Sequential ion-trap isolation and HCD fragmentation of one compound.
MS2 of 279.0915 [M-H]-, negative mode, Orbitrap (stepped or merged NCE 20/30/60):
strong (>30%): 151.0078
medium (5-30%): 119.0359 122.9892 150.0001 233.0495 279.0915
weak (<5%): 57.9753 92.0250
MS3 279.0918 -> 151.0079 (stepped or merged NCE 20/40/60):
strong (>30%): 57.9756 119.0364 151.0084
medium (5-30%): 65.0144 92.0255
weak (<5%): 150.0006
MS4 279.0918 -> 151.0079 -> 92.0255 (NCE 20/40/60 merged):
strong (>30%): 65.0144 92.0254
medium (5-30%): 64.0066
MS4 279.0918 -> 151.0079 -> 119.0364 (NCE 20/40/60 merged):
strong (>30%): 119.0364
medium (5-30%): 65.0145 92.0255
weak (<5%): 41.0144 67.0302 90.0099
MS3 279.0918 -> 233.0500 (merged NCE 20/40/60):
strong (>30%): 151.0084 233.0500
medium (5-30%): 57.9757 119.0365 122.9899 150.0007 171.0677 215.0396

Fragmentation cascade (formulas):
C12H15N4O2S- -(C7H12O2)-> C5H3N4S- -(CHNS)-> C4H2N3-
C12H15N4O2S- -(C7H12O2)-> C5H3N4S- -(S)-> C5H3N4-
C12H15N4O2S- -(C2H6O)-> C10H9N4OS-
Anyone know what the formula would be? C12H16N4O2S. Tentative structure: CCOC(=O)CCC(C)Sc1nc2ncncc2[nH]1.
